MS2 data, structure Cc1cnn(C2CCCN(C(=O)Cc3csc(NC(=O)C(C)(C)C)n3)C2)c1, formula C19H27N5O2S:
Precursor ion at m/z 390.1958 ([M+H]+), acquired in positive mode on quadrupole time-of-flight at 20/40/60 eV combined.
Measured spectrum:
mass_to_charge:225.070, int:999; mass_to_charge:390.197, int:984, ion:C19H28N5O2S+; mass_to_charge:166.134, int:517, ion:C9H16N3+; mass_to_charge:84.082, int:423, ion:C5H10N+; mass_to_charge:141.012, int:172, ion:C5H5N2OS+; mass_to_charge:197.075, int:45, ion:C9H13N2OS+; mass_to_charge:308.144, int:44, ion:C15H22N3O2S+; mass_to_charge:113.017, int:38, ion:C4H5N2S+; mass_to_charge:207.059, int:23, ion:C10H11N2OS+; mass_to_charge:98.990, int:21
Collision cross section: 195.0
